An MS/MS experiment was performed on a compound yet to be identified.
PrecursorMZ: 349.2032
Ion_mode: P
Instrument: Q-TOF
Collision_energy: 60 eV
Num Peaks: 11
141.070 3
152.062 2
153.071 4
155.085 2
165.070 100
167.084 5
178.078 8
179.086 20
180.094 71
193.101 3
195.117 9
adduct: [M+H]+
precursor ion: C21H25N4O+
formula: C21H24N4O
groups: amide, benzene ring
smiles: Cc1ccc(C(NC(=O)CCCn2cncn2)c2ccccc2)cc1C
